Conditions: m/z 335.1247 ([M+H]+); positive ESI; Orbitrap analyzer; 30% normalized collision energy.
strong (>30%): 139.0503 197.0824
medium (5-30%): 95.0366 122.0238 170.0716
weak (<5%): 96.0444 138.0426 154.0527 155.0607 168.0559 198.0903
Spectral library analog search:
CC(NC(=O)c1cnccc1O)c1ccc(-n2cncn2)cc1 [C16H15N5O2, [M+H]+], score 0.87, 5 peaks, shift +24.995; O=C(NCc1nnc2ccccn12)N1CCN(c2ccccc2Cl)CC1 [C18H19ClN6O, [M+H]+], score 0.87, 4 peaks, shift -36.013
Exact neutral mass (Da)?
334.1178
Candidate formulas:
C17H14N6O2 (-1.2 ppm), C14H23FN2O2S2 (-3.2 ppm), C10H19FN8S2 (+4.8 ppm); 40 CHNOPSFCl formulas within 5 ppm
State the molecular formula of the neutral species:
C17H14N6O2
Connectivity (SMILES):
Cn1nc(-c2ccccc2)c2c(NC(=O)c3cncc(O)c3)[nH]nc21
